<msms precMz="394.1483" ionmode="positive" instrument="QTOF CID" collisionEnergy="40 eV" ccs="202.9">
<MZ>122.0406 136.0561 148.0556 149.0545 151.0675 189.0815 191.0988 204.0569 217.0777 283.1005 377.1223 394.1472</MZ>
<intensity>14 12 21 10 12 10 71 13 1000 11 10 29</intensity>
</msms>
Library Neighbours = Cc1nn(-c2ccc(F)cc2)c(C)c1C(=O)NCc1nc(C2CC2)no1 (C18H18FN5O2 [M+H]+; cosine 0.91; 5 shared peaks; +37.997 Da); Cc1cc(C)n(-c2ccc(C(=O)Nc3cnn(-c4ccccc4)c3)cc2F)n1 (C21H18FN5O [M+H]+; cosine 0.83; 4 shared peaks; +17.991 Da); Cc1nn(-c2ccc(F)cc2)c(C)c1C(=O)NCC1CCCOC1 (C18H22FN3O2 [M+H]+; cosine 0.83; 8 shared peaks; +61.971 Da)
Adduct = [M+H]+
Formula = C21H17F2N5O
Fragments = 217.0777 C12H10FN2O+
Name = 1-(4-fluorophenyl)-N-[1-(2-fluorophenyl)-1H-pyrazol-4-yl]-3,5-dimethyl-1H-pyrazole-4-carboxamide
Smiles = Cc1nn(-c2ccc(F)cc2)c(C)c1C(=O)Nc1cnn(-c2ccccc2F)c1
